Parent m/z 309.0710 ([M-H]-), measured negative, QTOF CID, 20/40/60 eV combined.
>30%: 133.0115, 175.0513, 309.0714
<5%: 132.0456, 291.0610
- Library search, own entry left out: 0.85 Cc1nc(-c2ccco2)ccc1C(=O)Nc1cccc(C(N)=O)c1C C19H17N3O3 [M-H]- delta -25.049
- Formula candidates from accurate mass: C10H14N8S2 (0.0 ppm), C17H14N2O2S (+2.2 ppm), C9H10F4N6O2 (-6.0 ppm), C10H16F5O3P (+8.2 ppm), C10H19N2O5PS (+9.8 ppm); 66 CHNOPSFCl formulas within 10 ppm
- Formula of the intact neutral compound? C17H14N2O2S
- Exercise: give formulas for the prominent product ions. 175.0513 C9H7N2O2-; 133.0115 C8H5S-
- Loss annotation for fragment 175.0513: C8H6S
- Name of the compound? N-(5-carbamoyl-2-methylphenyl)-1-benzothiophene-3-carboxamide
- Enter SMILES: Cc1ccc(C(N)=O)cc1NC(=O)c1csc2ccccc12
